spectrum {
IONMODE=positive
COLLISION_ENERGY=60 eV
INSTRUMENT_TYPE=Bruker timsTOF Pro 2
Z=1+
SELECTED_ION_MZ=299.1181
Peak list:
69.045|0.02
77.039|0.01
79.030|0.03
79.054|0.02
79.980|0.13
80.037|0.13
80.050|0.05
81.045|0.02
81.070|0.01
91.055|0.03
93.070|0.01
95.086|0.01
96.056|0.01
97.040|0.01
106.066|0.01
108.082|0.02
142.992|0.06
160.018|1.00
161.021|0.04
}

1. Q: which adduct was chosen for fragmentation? [M+H]+
2. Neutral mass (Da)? 298.1100
3. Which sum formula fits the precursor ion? C12H19N4O3S+
4. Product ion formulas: 142.992 C4H3N2O2S+; 80.037 C4H4N2+; 79.980 H2NO2S+
5. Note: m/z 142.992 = C4H3N2O2S+
6. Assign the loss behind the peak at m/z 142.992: C8H16N2O
7. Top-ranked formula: C12H18N4O3S
8. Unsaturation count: 6
9. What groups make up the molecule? amide; sulfonamide; piperidine; pyrrolidine; pyrazole
10. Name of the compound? 1-(2-{6,6-dimethyl-3-azabicyclo[3.1.0]hexan-3-yl}-2-oxoethyl)-1H-pyrazole-4-sulfonamide
11. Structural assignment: CC1(C)C2CN(C(=O)Cn3cc(S(N)(=O)=O)cn3)CC21
